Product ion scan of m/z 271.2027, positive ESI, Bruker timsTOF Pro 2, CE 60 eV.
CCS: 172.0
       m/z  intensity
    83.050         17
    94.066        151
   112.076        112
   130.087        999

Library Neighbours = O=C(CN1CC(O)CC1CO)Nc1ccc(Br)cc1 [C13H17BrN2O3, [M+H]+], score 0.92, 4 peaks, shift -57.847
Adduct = [M+H]+
Neutral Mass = 270.1943
Formula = C14H26N2O3
Smiles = CC1CCC(NC(=O)C(C)N2CC(O)C(O)C2)CC1
